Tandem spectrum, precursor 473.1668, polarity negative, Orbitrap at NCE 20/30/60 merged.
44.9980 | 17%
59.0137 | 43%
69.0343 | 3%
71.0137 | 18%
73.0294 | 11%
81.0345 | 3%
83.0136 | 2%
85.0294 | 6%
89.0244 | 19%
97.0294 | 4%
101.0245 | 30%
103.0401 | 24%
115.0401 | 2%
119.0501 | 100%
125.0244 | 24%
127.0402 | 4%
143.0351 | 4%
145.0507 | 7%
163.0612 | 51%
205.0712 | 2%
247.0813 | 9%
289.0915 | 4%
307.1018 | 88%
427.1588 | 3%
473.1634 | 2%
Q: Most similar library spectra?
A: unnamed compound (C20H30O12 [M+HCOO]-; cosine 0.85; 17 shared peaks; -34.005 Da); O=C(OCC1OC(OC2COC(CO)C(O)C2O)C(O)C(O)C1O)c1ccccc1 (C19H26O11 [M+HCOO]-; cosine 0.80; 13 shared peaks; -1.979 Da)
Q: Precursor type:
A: [M+HCOO]-
Q: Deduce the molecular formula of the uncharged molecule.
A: C20H28O10
Q: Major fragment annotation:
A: 163.0612 C6H11O5-, 125.0244 C6H5O3-, 119.0501 C8H7O-, 103.0401 C4H7O3-, 101.0245 C4H5O3-, 89.0244 C3H5O3-, 71.0137 C3H3O2-, 59.0137 C2H3O2-
Q: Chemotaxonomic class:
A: Organooxygen compounds / Carbohydrates and carbohydrate conjugates
Q: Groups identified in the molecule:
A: alcohol, glycoside, benzene ring
Q: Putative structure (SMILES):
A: c1(C=C)ccc(OC2OC(COC3OC(C)C(O)C(O)C3O)C(O)C(O)C2O)cc1
